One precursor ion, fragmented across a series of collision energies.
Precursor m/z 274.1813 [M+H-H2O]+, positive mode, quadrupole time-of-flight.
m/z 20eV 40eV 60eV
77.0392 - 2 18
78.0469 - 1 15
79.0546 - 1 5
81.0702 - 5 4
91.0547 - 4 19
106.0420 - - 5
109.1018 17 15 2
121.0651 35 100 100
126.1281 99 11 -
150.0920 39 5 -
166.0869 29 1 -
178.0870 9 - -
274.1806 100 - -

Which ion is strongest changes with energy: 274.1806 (C17H24NO2+) at the low end, 121.0651 (C8H9O+) at the high end.
1. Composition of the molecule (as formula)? C17H25NO3
2. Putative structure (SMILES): COc1ccc(CC(=O)NCC2(O)CCCCCC2)cc1
